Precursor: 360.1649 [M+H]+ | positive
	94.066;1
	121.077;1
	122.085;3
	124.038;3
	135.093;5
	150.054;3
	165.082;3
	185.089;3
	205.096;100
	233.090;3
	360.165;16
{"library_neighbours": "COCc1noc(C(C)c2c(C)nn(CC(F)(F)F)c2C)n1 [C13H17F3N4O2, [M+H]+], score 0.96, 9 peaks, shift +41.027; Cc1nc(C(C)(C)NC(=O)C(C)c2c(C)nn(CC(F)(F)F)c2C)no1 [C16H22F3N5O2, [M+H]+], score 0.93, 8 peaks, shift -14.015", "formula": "C15H20F3N5O2", "smiles": "Cc1noc(C(C)NC(=O)C(C)c2c(C)nn(CC(F)(F)F)c2C)n1", "instrument": "Bruker timsTOF Pro 2", "collision_energy": "20/40/60 eV combined", "ccs": "180.3"}
